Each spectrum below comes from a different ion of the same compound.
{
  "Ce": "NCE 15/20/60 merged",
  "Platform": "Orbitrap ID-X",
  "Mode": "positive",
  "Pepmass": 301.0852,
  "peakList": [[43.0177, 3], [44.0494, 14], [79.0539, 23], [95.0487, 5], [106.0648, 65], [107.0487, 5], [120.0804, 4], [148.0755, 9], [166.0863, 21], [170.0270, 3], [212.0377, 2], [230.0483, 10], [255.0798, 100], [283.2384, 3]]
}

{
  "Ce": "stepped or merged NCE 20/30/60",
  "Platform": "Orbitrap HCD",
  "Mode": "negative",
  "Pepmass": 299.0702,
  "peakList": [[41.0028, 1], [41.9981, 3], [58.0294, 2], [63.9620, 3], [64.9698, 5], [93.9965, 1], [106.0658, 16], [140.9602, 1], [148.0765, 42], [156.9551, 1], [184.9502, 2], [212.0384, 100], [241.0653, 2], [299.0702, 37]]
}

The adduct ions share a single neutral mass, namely 300.0779 from 301.0852 as [M+H]+, 300.0775 from 299.0702 as [M-H]-.
1. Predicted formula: C12H16N2O5S
2. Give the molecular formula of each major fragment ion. from the [M-H]- precursor, 212.0384 C9H10NO3S-; 148.0765 C9H10NO-; 106.0658 C7H8N-; 64.9698 HO2S-; 41.9981 CNO-
3. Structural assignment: CC(=O)Nc1ccc(C)c(S(=O)(=O)N(C)CC(=O)O)c1
